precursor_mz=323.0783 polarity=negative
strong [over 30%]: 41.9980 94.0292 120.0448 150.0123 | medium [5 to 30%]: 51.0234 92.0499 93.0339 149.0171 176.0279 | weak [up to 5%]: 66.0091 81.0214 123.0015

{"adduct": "[M-H]-", "candidate_formulas": "C14H14F2N4OS (-0.2 ppm), C6H16ClF3N8S (-1.1 ppm), C9H14F6N4S (+3.8 ppm); 38 CHNOPSFCl formulas within 5 ppm", "formula": "C14H14F2N4OS", "precursor_ion": "C14H13F2N4OS-", "diagnostic_ions": "41.9980 = cyanate", "smiles": "O=C(NC1CN(c2ncnc3ccsc23)C1)C1CC(F)(F)C1", "instrument": "Orbitrap ID-X", "collision_energy": "NCE 60%"}
